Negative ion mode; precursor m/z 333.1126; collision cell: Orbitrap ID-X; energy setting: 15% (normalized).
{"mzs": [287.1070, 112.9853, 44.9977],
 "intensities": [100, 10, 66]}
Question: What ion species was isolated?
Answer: [M+HCOO]-
Question: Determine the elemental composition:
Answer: C15H17ClN4
Question: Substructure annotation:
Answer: aniline nitrogen, benzene ring, pyrrolidine, pyrimidine, aryl chloride
Question: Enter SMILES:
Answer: Cc1nccc(NC2CCN(c3ccc(Cl)cc3)C2)n1
